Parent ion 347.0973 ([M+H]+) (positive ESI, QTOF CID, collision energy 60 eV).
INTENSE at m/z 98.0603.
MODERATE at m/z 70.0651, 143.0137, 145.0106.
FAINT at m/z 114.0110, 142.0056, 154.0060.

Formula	C15H17ClF2N2O3
Precursor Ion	C15H18ClF2N2O3+
Fragments	154.0060 C7H5ClNO+, 142.0056 C6H5ClNO+, 98.0603 C5H8NO+, 70.0651 C4H8N+
Groups	amide; lactam; benzene ring; aryl chloride
Name	N-[3-chloro-2-(2,2-difluoroethoxy)phenyl]-2-(6-oxopiperidin-2-yl)acetamide
Smiles	O=C(CC1CCCC(=O)N1)Nc1cccc(Cl)c1OCC(F)F
